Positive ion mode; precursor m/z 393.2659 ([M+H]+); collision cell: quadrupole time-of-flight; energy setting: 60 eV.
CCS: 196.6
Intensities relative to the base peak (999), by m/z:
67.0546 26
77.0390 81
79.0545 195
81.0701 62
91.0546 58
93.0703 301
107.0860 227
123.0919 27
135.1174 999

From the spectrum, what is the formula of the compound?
C24H32N4O
Write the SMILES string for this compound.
Cc1nn(C)c(C)c1CC(=O)Nc1ccccc1NC12CC3CC(CC(C3)C1)C2
